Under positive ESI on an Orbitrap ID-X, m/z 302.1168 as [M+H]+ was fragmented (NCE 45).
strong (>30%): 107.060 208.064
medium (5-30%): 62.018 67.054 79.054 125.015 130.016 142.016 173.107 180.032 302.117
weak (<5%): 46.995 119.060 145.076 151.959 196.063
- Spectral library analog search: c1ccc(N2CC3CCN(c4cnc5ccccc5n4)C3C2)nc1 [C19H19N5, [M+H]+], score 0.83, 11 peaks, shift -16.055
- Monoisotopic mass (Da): 301.1094
- What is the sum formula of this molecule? C15H16ClN5
- What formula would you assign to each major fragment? 208.064 C10H11ClN3+; 173.107 C11H13N2+; 142.016 C5H5ClN3+; 130.016 C4H5ClN3+; 107.060 C6H7N2+
- The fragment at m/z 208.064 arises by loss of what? C5H6N2
- Structure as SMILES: Clc1cnc(N2CCC3CN(c4ccccn4)CC32)nc1
